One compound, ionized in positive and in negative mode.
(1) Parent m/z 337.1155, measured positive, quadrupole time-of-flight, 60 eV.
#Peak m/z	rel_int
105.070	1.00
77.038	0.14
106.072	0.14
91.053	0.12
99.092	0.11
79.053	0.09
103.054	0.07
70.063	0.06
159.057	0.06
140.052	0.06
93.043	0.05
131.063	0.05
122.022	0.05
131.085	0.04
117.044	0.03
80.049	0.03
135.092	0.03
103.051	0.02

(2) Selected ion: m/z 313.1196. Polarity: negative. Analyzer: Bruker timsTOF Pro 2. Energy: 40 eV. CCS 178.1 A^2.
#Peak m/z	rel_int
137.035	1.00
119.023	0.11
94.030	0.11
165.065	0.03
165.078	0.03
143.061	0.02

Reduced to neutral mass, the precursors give 314.1263 from 337.1155 as [M+Na]+; 314.1269 from 313.1196 as [M-H]-.
Formula: C17H18N2O4
Fragments: from the [M-H]- precursor, 165.065 C8H9N2O2-; 137.035 C6H5N2O2-; 119.023 C6H3N2O-; 94.030 C5H4NO-
Smiles: CCOc1ncccc1C(=O)NC(CC(=O)O)c1ccccc1
